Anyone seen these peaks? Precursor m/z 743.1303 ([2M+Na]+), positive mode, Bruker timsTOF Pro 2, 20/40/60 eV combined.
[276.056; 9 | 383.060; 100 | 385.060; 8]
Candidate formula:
C13H14F2N4O4S
